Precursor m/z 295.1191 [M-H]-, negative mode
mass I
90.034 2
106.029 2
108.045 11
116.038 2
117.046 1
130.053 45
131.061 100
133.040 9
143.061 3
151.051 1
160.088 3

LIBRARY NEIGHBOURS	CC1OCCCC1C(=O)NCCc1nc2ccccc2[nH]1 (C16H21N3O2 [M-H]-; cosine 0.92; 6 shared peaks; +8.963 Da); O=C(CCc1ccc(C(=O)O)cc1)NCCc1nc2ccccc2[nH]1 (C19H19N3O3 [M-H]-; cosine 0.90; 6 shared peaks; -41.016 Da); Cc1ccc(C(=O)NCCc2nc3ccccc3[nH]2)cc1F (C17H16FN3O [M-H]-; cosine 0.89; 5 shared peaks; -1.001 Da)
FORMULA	C16H16N4O2
SMILES	Cc1ccc(C(=O)NCCc2nc3ccccc3[nH]2)c(=O)[nH]1
NAME	N-[2-(1H-1,3-benzodiazol-2-yl)ethyl]-6-methyl-2-oxo-1,2-dihydropyridine-3-carboxamide
INSTRUMENT	Bruker timsTOF Pro 2
COLLISION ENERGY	60 eV
CCS	181.3
